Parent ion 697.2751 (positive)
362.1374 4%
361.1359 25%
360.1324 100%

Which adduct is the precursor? [2M+Na]+
Monoisotopic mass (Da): 337.1426
Chemical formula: C19H19N3O3
Assigned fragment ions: 360.1324 C19H19N3NaO3+
Instrument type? Bruker timsTOF Pro 2
Which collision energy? stepped 20/40/60 eV
Collision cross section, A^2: 244.4
